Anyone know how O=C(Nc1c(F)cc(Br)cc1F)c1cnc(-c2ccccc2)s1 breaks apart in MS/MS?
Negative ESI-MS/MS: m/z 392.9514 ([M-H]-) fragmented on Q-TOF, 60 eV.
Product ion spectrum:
78.918 <100%> | 80.001 <3%> | 160.022 <2%> | 251.934 <21%> | 269.903 <18%>
